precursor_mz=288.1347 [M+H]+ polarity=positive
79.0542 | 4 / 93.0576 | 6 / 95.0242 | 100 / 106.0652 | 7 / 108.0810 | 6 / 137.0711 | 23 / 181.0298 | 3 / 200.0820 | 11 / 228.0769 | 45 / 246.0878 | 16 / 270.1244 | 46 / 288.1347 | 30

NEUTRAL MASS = 287.1270
FORMULA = C15H17N3O3
RDBE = 9
GROUPS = carboxylic acid; amide; benzene ring; pyrazole
SMILES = Cc1ccc(NC(=O)c2cnn(C(C)C)c2)cc1C(=O)O
INSTRUMENT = Bruker timsTOF Pro 2
COLLISION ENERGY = stepped 20/40/60 eV
CCS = 168.4
